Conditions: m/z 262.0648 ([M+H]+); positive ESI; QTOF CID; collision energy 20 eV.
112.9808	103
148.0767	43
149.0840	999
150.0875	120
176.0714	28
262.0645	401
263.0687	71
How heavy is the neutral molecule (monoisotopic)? 261.0572. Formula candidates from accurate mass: C6H10F3N3O5 (+1.0 ppm), C12H11N3O2S (+1.2 ppm), C11H13ClFNO3 (+2.8 ppm), C6H13F2N3O4S (-7.5 ppm); 31 CHNOPSFCl formulas within 10 ppm. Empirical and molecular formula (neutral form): C12H11N3O2S. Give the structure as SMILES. Cc1ccc2c(c1)OCCN2C(=O)c1cnsn1.
